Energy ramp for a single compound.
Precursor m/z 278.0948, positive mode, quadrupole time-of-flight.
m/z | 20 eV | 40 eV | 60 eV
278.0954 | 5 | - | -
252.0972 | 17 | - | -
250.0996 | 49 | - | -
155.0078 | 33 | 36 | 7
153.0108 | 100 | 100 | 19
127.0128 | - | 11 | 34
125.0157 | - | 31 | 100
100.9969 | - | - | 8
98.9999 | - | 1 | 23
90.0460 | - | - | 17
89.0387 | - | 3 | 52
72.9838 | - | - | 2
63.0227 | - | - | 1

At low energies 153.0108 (C8H6ClO+) dominates the spectrum; 125.0157 (C7H6Cl+) does so at high energies.
Q: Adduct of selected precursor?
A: [M+H-NH3]+
Q: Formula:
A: C15H19ClN2O2
Q: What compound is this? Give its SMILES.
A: Cc1cccc(C(=O)N(C)C2(C(N)=O)CCCC2)c1Cl
Q: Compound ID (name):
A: N-(1-carbamoylcyclopentyl)-2-chloro-N,3-dimethylbenzamide
